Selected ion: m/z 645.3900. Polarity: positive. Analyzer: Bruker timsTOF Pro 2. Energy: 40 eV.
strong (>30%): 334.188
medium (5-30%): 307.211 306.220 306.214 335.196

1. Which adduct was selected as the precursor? [2M+Na]+
2. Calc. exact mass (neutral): 311.1998
3. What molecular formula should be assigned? C19H25N3O
4. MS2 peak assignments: 334.188 C19H25N3NaO+
